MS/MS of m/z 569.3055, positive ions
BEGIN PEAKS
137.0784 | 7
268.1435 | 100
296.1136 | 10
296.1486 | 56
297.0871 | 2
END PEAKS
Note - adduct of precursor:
[2M+Na]+
Determine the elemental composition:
C14H19N5O
Main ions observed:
296.1486 C14H19N5NaO+
MS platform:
Bruker timsTOF Pro 2
Energy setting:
stepped 20/40/60 eV
Collision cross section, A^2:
279.3
